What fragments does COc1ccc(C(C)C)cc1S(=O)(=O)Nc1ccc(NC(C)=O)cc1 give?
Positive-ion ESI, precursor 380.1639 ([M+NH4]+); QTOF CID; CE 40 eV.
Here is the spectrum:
mz:107.060 ab:177 = C6H7N2+
mz:108.068 ab:1000 = C6H8N2+
mz:109.052 ab:63
mz:150.079 ab:987 = C8H10N2O+
